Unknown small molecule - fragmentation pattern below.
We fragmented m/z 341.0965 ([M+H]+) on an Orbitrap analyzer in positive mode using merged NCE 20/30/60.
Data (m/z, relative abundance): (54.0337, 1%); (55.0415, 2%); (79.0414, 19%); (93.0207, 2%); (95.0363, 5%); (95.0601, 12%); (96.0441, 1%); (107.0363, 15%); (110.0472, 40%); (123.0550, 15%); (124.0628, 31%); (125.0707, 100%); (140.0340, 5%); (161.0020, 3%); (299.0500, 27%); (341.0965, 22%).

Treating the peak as [M+H]+ leaves a neutral of 341.0965 - 1.0073 = 340.0892 Da.
Accurate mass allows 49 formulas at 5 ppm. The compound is C15H17FN2O4S (-0.2 ppm, 8 rings plus double bonds).
Assigned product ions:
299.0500 C12H12FN2O4S+, loss of propene (C3H6)
125.0707 C6H9N2O+, loss of C9H9FO3S
124.0628 C6H8N2O+, loss of C9H10FO3S
110.0472 C5H6N2O+, loss of C10H12FO3S
79.0414 C5H5N+, loss of C10H13FNO4S
Fragmentation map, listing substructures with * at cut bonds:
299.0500 *Oc1ccc(F)cc1S(=O)(=O)Nc1cccnc1OC
125.0707 *Nc1cccnc1OC
124.0628 *Nc1cccnc1OC
110.0472 *Nc1cccnc1O*
This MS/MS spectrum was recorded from C(C)(C)Oc1ccc(F)cc1S(=O)(=O)Nc1cccnc1OC, which has the formula C15H17FN2O4S.
